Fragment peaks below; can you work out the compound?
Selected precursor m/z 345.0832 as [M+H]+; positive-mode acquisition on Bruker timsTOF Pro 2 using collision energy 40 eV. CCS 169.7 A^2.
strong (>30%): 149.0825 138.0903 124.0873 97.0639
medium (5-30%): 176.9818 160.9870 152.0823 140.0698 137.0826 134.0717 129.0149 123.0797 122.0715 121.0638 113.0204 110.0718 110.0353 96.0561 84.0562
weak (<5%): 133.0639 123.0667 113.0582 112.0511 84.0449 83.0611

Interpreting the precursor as [M+H]+ gives M = 345.0832 - 1.0073, i.e. 344.0759 Da.
Accurate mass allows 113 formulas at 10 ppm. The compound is C13H14F2N4O3S (+1.3 ppm, 8 rings plus double bonds).
Can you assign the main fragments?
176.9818 C6H3F2O2S+, loss of C7H12N4O
152.0823 C7H10N3O+, loss of C6H5F2NO2S
149.0825 C7H9N4+, loss of C6H6F2O3S
137.0826 C6H9N4+, loss of C7H6F2O3S
124.0873 C6H10N3+, loss of C7H5F2NO3S
122.0715 C6H8N3+, loss of C7H7F2NO3S
110.0718 C5H8N3+, loss of C8H7F2NO3S
110.0353 C4H4N3O+, loss of C9H11F2NO2S
96.0561 C4H6N3+, loss of C9H9F2NO3S
Candidate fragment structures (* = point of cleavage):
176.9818 *S(=O)(=O)c1ccc(F)cc1F
152.0823 *C1CCOC1c1nc(C)n[nH]1
110.0353 *OC(*)c1nc(C)n[nH]1
96.0561 *C(*)c1nc(C)n[nH]1
Best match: 2,4-difluoro-N-[(2R,3S)-2-(3-methyl-1H-1,2,4-triazol-5-yl)oxolan-3-yl]benzene-1-sulfonamide (C13H14F2N4O3S), SMILES Cc1n[nH]c(C2OCCC2NS(=O)(=O)c2ccc(F)cc2F)n1
